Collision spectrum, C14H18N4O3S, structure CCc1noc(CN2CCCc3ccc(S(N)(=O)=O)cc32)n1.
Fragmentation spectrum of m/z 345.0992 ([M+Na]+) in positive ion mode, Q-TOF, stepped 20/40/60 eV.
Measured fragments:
m/z 81.067/4; 81.071/4; 101.108/4; 105.032/8; 123.117/7; 130.064/3; 131.068/3; 134.050/3; 145.088/4; 159.063/4; 167.086/4; 225.068/15; 225.074/12; 247.051/100; 249.049/5; 345.100/73
